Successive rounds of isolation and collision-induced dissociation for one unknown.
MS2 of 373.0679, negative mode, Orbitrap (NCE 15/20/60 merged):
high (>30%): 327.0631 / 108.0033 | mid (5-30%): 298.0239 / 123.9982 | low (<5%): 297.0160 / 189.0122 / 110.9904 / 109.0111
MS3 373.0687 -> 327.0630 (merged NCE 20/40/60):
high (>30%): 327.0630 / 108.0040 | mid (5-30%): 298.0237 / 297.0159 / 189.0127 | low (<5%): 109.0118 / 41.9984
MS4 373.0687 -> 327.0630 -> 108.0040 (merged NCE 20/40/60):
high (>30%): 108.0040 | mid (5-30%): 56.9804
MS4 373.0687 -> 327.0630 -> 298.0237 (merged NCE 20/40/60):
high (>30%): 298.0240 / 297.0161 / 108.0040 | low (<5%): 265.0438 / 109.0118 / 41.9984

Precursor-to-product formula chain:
C18H17N2O3S2- -(CH2O2)-> C17H15N2OS2- -(C11H11N2OS)-> C6H4S-
C18H17N2O3S2- -(CH2O2)-> C17H15N2OS2- -(C2H5)-> C15H10N2OS2-
adduct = [M+HCOO]-
formula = C17H16N2OS2
smiles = C(C)Sc1cccc(C(=O)Nc2ccc3nc(C)sc3c2)c1
